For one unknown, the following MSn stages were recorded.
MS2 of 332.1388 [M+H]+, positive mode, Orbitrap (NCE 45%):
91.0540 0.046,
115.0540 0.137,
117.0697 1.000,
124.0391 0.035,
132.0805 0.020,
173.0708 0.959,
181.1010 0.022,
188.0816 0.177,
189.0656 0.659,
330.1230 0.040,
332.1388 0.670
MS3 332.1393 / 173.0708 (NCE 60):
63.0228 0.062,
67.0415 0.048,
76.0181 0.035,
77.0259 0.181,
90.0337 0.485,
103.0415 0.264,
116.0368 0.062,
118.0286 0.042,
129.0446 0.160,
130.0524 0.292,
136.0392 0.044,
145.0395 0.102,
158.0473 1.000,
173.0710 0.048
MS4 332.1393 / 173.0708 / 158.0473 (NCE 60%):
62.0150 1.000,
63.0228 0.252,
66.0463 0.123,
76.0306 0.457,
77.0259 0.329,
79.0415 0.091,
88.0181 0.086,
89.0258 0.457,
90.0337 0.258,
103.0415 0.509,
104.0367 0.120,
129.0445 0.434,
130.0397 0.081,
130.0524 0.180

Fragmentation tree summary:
C20H18N3O2+, minus C10H9NO gives C10H9N2O+, minus CH3 gives C9H6N2O+
Q: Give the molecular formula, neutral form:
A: C20H17N3O2
Q: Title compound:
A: 2-ethyl-5-[5-(1-phenylcyclopropyl)-1,2,4-oxadiazol-3-yl]-1,3-benzoxazole
Q: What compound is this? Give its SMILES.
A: CCc1nc2cc(-c3noc(C4(c5ccccc5)CC4)n3)ccc2o1
